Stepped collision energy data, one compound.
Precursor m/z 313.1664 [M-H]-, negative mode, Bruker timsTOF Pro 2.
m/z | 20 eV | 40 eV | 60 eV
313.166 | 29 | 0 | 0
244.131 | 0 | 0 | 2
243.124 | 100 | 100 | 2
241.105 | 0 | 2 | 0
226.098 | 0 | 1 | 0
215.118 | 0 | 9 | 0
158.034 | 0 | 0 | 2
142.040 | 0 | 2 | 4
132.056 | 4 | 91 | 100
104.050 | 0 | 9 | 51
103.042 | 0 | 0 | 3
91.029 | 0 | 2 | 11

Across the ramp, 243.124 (C13H15N4O-) is the base peak at the low end and 132.056 (C7H6N3-) at the high end.
Fragments: 243.124 C13H15N4O-, 132.056 C7H6N3-, 104.050 C7H6N-
Formula: C17H22N4O2
Smiles: CCCC(=O)N1CCCCC1C(=O)Nc1ccc2c[nH]nc2c1
